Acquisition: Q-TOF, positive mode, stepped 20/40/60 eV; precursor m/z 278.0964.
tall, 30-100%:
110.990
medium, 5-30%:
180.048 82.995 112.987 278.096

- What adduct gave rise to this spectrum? [M+H]+
- Formula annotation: C13H15N3O2S
- Can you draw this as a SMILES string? CCc1nc(C2CCCN2C(=O)c2ccsc2)no1
